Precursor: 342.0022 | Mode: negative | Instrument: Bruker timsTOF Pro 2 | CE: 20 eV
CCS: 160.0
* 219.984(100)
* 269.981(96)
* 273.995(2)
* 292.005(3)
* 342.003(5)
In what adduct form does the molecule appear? [M-H]-
Formulas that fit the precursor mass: C11H12ClF2NO5S (+0.6 ppm), C10H10ClF3N3O3P (-1.6 ppm), C8H11F5NO4PS (+8.2 ppm), C12H11ClFN5S2 (-9.8 ppm); 112 CHNOPSFCl formulas within 10 ppm
Suggest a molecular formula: C11H12ClF2NO5S
Product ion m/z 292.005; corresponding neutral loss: CF2
Total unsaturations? 5
Structure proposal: O(c1ccc(Cl)cc1S(=O)(=O)N(C)CCC(=O)O)C(F)F
Q: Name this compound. 3-[N-methyl-5-chloro-2-(difluoromethoxy)benzenesulfonamido]propanoic acid
